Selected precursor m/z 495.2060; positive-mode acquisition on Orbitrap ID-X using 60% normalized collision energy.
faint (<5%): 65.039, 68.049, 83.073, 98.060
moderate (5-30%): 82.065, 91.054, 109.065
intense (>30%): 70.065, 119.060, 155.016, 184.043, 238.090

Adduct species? [M+H]+
What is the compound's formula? C26H30N4O4S
Known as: 1-(4-METHYLBENZENESULFONYL)-3-{2-[3-(2-METHYLPHENYL)-1,2,4-OXADIAZOL-5-YL]PYRROLIDINE-1-CARBONYL}PIPERIDINE
Which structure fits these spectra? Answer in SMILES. Cc1ccc(S(=O)(=O)N2CCCC(C(=O)N3CCCC3c3nc(-c4ccccc4C)no3)C2)cc1
